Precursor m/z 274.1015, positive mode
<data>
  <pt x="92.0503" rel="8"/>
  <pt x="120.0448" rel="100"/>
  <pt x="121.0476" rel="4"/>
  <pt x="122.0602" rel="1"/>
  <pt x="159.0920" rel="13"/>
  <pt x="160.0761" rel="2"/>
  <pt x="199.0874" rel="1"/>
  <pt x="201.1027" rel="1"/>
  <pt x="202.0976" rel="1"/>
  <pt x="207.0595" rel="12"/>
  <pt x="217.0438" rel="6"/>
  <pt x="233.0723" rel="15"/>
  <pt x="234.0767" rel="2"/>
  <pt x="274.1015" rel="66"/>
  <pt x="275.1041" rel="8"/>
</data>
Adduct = [M+H]+
Candidate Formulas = C9H18F2NO4P (+0.3 ppm), C14H15N3OS (+2.3 ppm), C11H13F2N3O3 (+6.3 ppm), C9H15F4N3S (+7.1 ppm), C8H15ClF3N5 (-9.5 ppm); 28 CHNOPSFCl formulas within 10 ppm
Formula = C14H15N3OS
Precursor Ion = C14H16N3OS+
Fragments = 159.0920 C10H11N2+, 120.0448 C7H6NO+, 92.0503 C6H6N+
Smiles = s1cc(C)nc1N(C(=O)c1ccc(C)nc1)C1CC1
Instrument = Bruker timsTOF Pro 2
Collision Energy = 20 eV
Ccs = 161.8
